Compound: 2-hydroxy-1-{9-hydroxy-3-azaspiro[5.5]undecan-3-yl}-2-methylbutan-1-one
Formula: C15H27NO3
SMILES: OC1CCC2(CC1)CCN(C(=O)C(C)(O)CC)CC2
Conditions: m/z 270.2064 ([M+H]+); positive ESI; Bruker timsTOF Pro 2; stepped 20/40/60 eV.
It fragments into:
m/z (Th),abundance
77.039,0.122
79.054,0.161
81.070,0.049
83.049,0.093
91.054,0.115
93.070,0.148
105.070,0.061
107.086,0.106
135.117,0.050
150.128,0.079
168.139,0.266
178.123,0.132
196.134,0.294
224.201,0.357
252.196,1.000
270.207,0.715
Collision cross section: 165.0
